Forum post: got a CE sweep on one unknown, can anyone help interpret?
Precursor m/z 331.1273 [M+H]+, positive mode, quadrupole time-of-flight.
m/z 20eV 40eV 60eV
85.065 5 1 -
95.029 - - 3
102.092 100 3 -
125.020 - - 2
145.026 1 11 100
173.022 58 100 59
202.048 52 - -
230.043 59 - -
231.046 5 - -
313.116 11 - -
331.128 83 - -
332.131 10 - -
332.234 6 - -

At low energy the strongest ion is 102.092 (C5H12NO+), but at high energy 145.026 (C7H4F3+) outgrows it.
Q: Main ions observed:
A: 313.116 C15H16F3N2O2+, 230.043 C10H7F3NO2+, 202.048 C9H7F3NO+, 173.022 C8H4F3O+, 145.026 C7H4F3+, 102.092 C5H12NO+
Q: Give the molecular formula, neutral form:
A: C15H17F3N2O3
Q: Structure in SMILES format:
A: O=C(CNC(=O)c1ccc(C(F)(F)F)cc1)NCC1CCOC1
